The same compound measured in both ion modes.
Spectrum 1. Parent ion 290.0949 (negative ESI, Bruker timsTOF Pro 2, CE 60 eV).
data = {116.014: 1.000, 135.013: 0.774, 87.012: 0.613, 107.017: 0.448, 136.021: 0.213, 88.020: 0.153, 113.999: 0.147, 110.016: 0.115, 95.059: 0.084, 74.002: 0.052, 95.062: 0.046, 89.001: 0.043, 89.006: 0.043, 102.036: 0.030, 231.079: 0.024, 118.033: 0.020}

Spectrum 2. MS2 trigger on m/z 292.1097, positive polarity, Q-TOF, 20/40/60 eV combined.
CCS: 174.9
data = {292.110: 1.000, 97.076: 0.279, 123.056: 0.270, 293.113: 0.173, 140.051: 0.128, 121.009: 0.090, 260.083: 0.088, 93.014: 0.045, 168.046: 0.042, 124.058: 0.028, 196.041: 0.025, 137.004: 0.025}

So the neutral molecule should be 291.1022 from 290.0949 as [M-H]-, 291.1024 from 292.1097 as [M+H]+.
FORMULA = C14H14FN3O3
FRAGMENTS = from the [M+H]+ precursor, 260.083 C13H11FN3O2+, 140.051 C7H7FNO+, 123.056 C6H7N2O+, 121.009 C7H2FO+, 97.076 C5H9N2+
NAME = methyl 4-(1,3-dimethyl-1H-pyrazole-5-amido)-2-fluorobenzoate
SMILES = c1c(C)nn(C)c1C(=O)Nc1ccc(C(=O)OC)c(F)c1
